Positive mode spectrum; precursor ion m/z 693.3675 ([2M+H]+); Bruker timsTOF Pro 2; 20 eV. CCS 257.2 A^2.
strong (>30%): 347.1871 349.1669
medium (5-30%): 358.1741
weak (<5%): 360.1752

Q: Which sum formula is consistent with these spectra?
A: C21H22N4O
Q: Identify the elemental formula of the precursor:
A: C42H45N8O2+
